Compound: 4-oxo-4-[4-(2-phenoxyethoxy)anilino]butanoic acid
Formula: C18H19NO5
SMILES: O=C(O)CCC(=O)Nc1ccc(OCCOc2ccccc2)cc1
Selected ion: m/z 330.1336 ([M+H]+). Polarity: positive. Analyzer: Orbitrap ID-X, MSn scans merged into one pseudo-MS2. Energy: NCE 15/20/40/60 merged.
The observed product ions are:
# M/Z	RA %	assignment
91.054	36	C7H7+
93.070	21	C7H9+
95.049	29	C6H7O+
121.065	26	C8H9O+
136.076	32	C8H10NO+
230.118	52	C14H16NO2+
312.123	100	C18H18NO4+
330.133	18	C18H20NO5+
